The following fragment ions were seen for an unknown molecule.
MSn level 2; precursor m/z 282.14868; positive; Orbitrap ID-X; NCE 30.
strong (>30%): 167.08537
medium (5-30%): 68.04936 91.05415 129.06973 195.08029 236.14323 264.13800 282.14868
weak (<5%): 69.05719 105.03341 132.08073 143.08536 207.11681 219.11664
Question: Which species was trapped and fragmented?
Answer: [M+H]+
Question: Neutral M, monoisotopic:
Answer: 281.1416
Question: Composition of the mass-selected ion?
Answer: C18H20NO2+
Question: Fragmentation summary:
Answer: 264.13800 C18H18NO+, 236.14323 C17H18N+, 195.08029 C14H11O+, 167.08537 C13H11+, 129.06973 C10H9+
Question: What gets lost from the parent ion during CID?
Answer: H2O (water) to 264.13800, CH2O2 (formic acid (or H2O + CO)) to 236.14323
Question: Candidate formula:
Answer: C18H19NO2
Question: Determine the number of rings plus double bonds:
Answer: 10
Question: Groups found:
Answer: carboxylic acid; secondary amine; benzene ring; pyrrolidine
Question: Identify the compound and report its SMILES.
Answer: C1CNCC1C(C(=O)O)(c1ccccc1)c1ccccc1
